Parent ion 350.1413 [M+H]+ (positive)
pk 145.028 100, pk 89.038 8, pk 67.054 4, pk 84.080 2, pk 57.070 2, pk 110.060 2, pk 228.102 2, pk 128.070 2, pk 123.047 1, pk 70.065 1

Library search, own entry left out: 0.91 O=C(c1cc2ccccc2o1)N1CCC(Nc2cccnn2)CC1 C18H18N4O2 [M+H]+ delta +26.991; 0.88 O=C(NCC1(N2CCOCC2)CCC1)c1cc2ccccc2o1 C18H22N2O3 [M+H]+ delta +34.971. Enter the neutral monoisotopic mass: 349.1348. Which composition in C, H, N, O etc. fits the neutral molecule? C18H23NO4S. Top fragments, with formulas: 145.028 C9H5O2+; 89.038 C7H5+; 67.054 C5H7+. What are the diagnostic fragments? 84.080 = tetrahydropyridinium (piperidine type); 57.070 = butyl cation. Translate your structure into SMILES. CC(C)CS(=O)(=O)C1CCCN(C(=O)c2cc3ccccc3o2)C1. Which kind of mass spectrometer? Orbitrap ID-X. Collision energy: NCE 60%.
